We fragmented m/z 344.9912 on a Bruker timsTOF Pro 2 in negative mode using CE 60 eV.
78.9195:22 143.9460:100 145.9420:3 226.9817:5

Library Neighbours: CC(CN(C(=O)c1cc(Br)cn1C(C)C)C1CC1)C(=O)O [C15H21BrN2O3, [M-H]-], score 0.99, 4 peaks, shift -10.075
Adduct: [M-H]-
Formula: C12H15BrN2O3S
Precursor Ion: C12H14BrN2O3S-
Fragments: 226.9817 C8H8BrN2O-, 143.9460 C4H3BrN-, 78.9195 Br-
Smiles: CCn1cc(Br)cc1C(=O)NC1(C(=O)O)CCSC1
